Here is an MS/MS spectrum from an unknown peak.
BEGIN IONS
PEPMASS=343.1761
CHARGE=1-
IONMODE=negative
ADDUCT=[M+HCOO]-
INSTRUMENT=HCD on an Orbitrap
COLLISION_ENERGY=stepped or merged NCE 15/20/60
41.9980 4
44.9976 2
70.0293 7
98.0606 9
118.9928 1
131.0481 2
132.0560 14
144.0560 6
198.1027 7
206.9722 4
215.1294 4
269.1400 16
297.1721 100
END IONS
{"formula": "C17H22N4O", "smiles": "O=C(NC1CCN(c2nc3ccccc3[nH]2)CC1)C1CCC1"}
